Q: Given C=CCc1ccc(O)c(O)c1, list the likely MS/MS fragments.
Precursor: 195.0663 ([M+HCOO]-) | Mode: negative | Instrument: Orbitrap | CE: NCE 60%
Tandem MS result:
41.0029;100|73.0293;6|93.0341;20 = C6H5O-|121.0292;16 = C7H5O2-
